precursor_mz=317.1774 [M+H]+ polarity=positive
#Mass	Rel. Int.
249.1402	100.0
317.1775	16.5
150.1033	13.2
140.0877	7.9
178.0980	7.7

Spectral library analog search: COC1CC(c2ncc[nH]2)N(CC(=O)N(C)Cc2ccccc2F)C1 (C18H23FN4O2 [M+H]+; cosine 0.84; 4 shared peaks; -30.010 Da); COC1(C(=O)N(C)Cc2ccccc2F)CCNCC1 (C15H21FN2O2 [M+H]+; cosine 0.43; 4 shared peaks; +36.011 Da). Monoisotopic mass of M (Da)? 316.1699. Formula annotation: C17H21FN4O. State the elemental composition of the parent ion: C17H22FN4O+. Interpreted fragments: 249.1402 C14H18FN2O+, 178.0980 C9H12N3O+, 140.0877 C8H11FN+. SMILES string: CN(Cc1ccccc1F)C(=O)CN1CCCC1c1ncc[nH]1. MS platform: Bruker timsTOF Pro 2. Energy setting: 20 eV. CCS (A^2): 174.8.
